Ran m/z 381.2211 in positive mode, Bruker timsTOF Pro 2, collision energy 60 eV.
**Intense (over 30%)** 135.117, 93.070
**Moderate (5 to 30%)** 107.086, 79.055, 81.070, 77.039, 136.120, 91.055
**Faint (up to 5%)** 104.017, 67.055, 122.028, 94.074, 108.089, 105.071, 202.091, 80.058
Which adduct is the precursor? [M+H]+. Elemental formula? C20H32N2O3S. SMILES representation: O=C(CN1CCS(=O)(=O)CC1C1CCC1)NC1C2CC3CC(C2)CC1C3. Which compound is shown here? N-(adamantan-2-yl)-2-(3-cyclobutyl-1,1-dioxo-1lambda6-thiomorpholin-4-yl)acetamide.
